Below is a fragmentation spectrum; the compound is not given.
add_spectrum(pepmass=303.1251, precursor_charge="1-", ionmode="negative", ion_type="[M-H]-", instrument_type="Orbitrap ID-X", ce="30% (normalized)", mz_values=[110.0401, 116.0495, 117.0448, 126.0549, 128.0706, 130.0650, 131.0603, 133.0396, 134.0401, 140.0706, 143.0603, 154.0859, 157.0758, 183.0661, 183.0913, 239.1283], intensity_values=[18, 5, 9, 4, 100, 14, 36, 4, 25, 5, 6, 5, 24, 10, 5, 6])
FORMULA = C15H17FN4O2
SMILES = O=C(O)C1CCN(Cc2cnnn2-c2ccccc2F)CC1
